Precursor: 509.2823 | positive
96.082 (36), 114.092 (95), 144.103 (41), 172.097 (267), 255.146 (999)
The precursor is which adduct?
[2M+H]+
Formula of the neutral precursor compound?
C11H18N4O3
What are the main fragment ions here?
255.146 C11H19N4O3+; 172.097 C8H14NO3+; 114.092 C6H12NO+
Assigned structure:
COCC1(C(=O)O)CCCN1Cc1cnnn1C
MS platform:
Bruker timsTOF Pro 2
CE:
stepped 20/40/60 eV
Collision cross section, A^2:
211.2
